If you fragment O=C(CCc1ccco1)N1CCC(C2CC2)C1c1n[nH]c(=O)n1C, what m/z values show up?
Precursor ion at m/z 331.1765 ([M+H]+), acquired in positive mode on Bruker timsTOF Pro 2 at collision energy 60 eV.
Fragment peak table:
s > 30 % at m/z 110.0971 [C7H12N+].
m 5–30 % at m/z 100.0511 [C3H6N3O+], 95.0738 [C6H9N+], 93.0705 [C7H9+], 91.0546 [C7H7+], 82.0659 [C5H8N+], 81.0706 [C6H9+], 81.0342 [C5H5O+], 79.0547 [C6H7+], 77.0397 [C6H5+], 69.0578 [C4H7N+], 68.0501 [C4H6N+].
Ion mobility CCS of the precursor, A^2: 171.6
